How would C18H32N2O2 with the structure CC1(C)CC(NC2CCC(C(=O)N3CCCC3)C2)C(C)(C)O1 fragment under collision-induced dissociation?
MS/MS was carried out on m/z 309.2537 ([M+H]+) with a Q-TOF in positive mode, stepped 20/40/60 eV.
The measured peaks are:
Strong (above 30% of base peak): m/z 253.192 [C14H25N2O2+], 309.256 [C18H33N2O2+]
Medium (5-30%): m/z 98.061 [C5H8NO+], 164.108 [C10H14NO+], 166.124 [C10H16NO+], 182.118 [C10H16NO2+], 235.181 [C14H23N2O+]
Weak (below 5%): m/z 112.077 [C6H10NO+], 136.113 [C9H14N+], 251.213 [C15H27N2O+]
